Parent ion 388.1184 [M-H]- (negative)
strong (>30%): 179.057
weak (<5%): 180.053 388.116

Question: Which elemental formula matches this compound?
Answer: C18H20ClN5O3
Question: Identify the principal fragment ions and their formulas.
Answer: 179.057 C7H7N4O2-
Question: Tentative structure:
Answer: Cn1c(=O)c2c(ncn2CCCC(=O)NCc2cccc(Cl)c2)n(C)c1=O
Question: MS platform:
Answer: Bruker timsTOF Pro 2
Question: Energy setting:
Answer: 20 eV
Question: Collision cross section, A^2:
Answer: 197.4
